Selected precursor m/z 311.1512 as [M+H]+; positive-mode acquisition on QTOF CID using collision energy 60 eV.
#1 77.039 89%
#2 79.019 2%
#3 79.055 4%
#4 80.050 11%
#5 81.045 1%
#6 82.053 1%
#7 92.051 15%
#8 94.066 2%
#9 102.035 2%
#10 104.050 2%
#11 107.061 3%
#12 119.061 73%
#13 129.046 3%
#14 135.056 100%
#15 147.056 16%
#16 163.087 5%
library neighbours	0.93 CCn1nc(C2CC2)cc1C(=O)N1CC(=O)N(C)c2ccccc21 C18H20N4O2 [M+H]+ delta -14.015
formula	C17H18N4O2
fragments	147.056 C8H7N2O+; 135.056 C7H7N2O+; 119.061 C7H7N2+; 92.051 C6H6N+; 77.039 C6H5+
name	4-(3-cyclopropyl-1-ethyl-1H-pyrazole-5-carbonyl)-1,2,3,4-tetrahydroquinoxalin-2-one
smiles	C(=O)(c1cc(C2CC2)nn1CC)N1CC(=O)Nc2ccccc21
